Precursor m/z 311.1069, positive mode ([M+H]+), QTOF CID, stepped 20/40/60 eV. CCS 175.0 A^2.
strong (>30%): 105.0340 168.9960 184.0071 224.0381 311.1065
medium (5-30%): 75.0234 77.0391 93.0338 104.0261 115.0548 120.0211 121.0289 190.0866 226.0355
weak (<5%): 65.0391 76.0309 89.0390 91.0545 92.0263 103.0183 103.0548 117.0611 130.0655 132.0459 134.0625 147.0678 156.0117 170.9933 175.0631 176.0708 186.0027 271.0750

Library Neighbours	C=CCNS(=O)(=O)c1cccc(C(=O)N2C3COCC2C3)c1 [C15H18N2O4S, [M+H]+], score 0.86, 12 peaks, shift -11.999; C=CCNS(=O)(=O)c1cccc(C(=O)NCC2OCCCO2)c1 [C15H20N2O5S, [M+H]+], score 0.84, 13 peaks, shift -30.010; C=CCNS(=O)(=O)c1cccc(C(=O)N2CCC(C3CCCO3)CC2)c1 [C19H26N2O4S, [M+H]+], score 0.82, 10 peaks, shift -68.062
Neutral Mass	310.0987
Candidate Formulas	C14H18N2O4S (+2.9 ppm), C10H17F2N4O3P (-3.3 ppm), C12H21ClFN2O2P (-5.5 ppm), C11H16F2N2O6 (+6.4 ppm); 55 CHNOPSFCl formulas within 10 ppm
Formula	C14H18N2O4S
Fragments	224.0381 C10H10NO3S+, 190.0866 C11H12NO2+, 184.0071 C7H6NO3S+, 168.9960 C7H5O3S+, 105.0340 C7H5O+, 104.0261 C7H4O+, 77.0391 C6H5+, 75.0234 C6H3+
Groups	amide, methoxy, sulfonamide, benzene ring
Smiles	C=CCNS(=O)(=O)c1cccc(C(=O)N2CC(OC)C2)c1
